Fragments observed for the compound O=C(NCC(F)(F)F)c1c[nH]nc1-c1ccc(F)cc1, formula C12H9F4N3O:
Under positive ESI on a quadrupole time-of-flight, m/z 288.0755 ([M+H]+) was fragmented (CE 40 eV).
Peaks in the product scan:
106.0104 9 C3H2F2NO+
122.0410 23
134.0407 21
136.0564 15
146.0408 10
162.0357 47
163.0673 32
189.0471 100 C10H6FN2O+
